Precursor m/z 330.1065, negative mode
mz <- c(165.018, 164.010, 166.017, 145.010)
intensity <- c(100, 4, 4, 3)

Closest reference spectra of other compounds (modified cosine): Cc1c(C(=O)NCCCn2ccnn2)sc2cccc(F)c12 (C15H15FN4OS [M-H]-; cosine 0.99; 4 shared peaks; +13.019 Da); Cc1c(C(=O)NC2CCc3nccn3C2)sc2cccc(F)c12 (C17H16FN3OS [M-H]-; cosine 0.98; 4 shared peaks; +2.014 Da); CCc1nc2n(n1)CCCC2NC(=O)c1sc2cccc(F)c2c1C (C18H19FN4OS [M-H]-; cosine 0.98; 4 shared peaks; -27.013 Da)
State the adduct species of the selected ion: [M-H]-
State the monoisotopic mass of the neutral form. 331.1155
Anyone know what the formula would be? C17H18FN3OS
Exercise: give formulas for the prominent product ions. 165.018 C9H6FS-; 164.010 C9H5FS-
Which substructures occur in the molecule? amide, benzene ring, thiophene, imidazole, aryl fluoride
Deduced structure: Cc1c(C(=O)NCCCn2ccnc2C)sc2cccc(F)c12
Instrument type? Bruker timsTOF Pro 2
CE: 40 eV
CCS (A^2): 202.7
